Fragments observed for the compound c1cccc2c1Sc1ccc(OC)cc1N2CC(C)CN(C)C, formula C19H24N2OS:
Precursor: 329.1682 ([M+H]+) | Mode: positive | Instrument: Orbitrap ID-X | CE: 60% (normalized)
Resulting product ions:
42.034|2[C2H4N+]  58.065|100[C3H8N+]  100.112|30[C6H14N+]  199.045|3[C12H9NS+]
210.092|7[C14H12NO+]  227.041|4[C13H9NOS+]
